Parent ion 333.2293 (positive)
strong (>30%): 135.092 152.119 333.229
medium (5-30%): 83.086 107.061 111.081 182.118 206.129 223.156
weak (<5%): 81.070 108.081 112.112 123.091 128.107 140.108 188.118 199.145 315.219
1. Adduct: [M+H]+
2. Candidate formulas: C18H28N4O2 (+2.4 ppm), C15H32N4O2S (-7.7 ppm), C15H29F5N2 (-9.2 ppm), C16H27F3N4 (+9.8 ppm); 15 CHNOPSFCl formulas within 10 ppm
3. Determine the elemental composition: C18H28N4O2
4. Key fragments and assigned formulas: 182.118 C10H16NO2+, 152.119 C8H14N3+, 135.092 C8H11N2+, 107.061 C6H7N2+, 83.086 C6H11+
5. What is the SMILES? O=C(CCNC(=O)C1CCCCC1)NCc1[nH]nc2c1CCCC2
6. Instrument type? Bruker timsTOF Pro 2
7. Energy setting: 20/40/60 eV combined
8. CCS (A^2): 184.5
